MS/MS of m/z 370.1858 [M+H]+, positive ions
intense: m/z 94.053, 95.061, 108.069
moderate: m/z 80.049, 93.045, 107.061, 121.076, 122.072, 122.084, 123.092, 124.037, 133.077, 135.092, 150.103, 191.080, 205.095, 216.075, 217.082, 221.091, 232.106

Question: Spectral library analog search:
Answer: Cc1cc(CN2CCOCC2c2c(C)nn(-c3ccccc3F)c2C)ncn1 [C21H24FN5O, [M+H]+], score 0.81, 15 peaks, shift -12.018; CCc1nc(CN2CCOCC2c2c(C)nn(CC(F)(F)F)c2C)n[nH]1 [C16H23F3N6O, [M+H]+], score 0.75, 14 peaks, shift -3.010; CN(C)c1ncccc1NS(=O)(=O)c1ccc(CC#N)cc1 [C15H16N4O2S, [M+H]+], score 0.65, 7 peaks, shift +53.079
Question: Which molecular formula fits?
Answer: C17H22F3N5O
Question: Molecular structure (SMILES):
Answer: Cc1ccnc(CN2CCOCC2c2c(C)nn(CC(F)(F)F)c2C)n1
Question: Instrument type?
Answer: Bruker timsTOF Pro 2
Question: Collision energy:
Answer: 60 eV
Question: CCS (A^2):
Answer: 177.7
